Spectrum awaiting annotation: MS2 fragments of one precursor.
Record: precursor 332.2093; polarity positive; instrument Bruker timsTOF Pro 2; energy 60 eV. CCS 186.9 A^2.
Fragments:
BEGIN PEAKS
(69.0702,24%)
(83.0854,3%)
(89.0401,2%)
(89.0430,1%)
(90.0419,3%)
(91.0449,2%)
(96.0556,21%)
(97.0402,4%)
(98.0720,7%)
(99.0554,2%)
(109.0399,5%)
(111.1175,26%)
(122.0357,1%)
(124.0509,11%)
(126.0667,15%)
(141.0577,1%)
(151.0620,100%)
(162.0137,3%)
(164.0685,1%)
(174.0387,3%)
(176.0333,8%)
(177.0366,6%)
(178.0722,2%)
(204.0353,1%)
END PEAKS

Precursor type [M+H]+; M(neutral) = 332.2093 - 1.0073 = 331.2020 Da.
Formula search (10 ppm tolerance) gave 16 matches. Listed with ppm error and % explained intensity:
C12H28F3N5S +0.8 ppm, 73%
C15H30N3O3P -1.4 ppm, 88%
C17H25N5O2 +3.6 ppm, 94%
C12H26ClN9 +6.2 ppm, 90%
C12H23F2N9 -7.3 ppm, 88%
The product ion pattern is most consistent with C17H25N5O2 (mass error +3.6 ppm, RDBE 8).
Fragments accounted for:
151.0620 C6H7N4O+, loss of C11H19NO
111.1175 C8H15+, loss of C9H11N5O2
83.0854 C6H11+, loss of C11H15N5O2
69.0702 C5H9+, loss of C12H17N5O2
Correct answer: c12nnc(CN(C)C(=O)C3CC(C)CC(C)C3)n1ccn(C)c2=O with formula C17H25N5O2
